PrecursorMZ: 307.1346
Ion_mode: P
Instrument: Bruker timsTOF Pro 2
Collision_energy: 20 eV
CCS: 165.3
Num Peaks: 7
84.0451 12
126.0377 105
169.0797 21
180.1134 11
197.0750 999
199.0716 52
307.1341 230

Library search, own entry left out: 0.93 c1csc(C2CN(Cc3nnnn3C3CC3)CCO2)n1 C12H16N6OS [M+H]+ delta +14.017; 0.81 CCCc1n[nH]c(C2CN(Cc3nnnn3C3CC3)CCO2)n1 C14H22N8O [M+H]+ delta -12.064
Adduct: [M+H]+
Anyone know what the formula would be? C13H18N6OS
Annotate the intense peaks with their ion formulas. 197.0750 C9H13N2OS+, 126.0377 C6H8NS+
Translate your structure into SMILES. Cc1csc(C2CN(Cc3nnnn3C3CC3)CCO2)n1
